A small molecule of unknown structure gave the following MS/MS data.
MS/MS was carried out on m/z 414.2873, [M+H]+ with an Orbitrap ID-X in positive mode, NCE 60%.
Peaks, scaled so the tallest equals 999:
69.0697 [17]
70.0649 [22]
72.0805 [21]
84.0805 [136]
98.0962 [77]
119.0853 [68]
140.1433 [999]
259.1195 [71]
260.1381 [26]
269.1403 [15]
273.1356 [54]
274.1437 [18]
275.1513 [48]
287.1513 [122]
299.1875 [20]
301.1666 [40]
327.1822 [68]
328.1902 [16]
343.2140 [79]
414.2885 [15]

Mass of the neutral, [M+H]+ basis: 414.2873 - 1.0073 = 413.2800 Da
Accurate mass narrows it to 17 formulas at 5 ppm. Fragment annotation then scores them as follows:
C23H35N5O2 +2.3 ppm, 99%
C23H43NOS2 +3.4 ppm, 99%
C18H36ClN9 +4.4 ppm, 98%
Equal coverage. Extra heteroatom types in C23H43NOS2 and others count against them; C23H35N5O2 stands (+2.3 ppm, RDBE 9).
Explaining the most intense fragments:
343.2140 C19H27N4O2+, loss of pyrrolidine (C4H9N)
287.1513 C15H19N4O2+, loss of C8H17N
140.1433 C9H18N+, loss of C14H18N4O2
98.0962 C6H12N+, loss of C17H24N4O2
84.0805 C5H10N+, loss of C18H26N4O2
Substructure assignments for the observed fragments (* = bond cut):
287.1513 *CNc1nc(N2CCCC2)nc2cc(OC)c(OC)cc12
140.1433 *CCCCCN1CCCC1
98.0962 *CCN1CCCC1
84.0805 *CN1CCCC1
Formula C23H35N5O2 - structure n1c(N2CCCC2)nc2cc(OC)c(OC)cc2c1NCCCCCN1CCCC1.
